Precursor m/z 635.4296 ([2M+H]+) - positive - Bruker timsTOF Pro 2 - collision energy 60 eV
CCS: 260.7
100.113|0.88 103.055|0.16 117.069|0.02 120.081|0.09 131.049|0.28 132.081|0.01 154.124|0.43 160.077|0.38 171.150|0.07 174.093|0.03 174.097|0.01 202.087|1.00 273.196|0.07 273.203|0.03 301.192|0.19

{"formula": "C18H27N3O2", "fragments": "301.192 C18H25N2O2+, 202.087 C12H12NO2+, 160.077 C10H10NO+, 154.124 C9H16NO+, 131.049 C9H7O+, 120.081 C8H10N+, 103.055 C8H7+, 100.113 C6H14N+", "rdbe": "7", "smiles": "CC1CCCN(C(=O)CCNC(=O)C(C)(N)c2ccccc2)C1"}
